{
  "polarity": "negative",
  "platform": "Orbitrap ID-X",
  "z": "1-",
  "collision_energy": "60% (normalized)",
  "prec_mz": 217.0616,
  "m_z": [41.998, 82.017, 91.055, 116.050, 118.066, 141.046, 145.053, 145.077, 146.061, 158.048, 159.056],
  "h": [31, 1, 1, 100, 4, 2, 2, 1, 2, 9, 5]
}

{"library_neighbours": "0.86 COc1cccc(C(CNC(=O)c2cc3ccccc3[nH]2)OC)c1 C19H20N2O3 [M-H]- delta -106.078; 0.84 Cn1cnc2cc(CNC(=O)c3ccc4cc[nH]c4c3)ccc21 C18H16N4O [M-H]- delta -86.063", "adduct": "[M-H]-", "candidate_formulas": "C9H12F2N2S (-0.2 ppm), C11H10N2O3 (-1.2 ppm), C7H14F3O2P (+2.4 ppm), C6H11ClN6O (+2.7 ppm), C6H10F4N2O2 (+4.8 ppm); 6 CHNOPSFCl formulas within 5 ppm", "formula": "C11H10N2O3", "smiles": "Cc1cccc2c(=O)n(CC(=O)O)cnc12"}
